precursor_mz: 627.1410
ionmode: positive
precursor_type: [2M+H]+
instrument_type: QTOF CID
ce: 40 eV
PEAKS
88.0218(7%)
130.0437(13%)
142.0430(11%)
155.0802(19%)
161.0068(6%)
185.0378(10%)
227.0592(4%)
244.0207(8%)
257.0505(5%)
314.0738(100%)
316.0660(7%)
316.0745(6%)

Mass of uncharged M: 313.0667. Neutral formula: C11H15N5O2S2. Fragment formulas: 314.0738 C11H16N5O2S2+, 155.0802 C7H11N2O2+, 130.0437 C4H8N3S+. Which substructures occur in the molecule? thioether, pyrimidine. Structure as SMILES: CCNc1nnc(SCc2cc(=O)n(C)c(=O)n2C)s1.
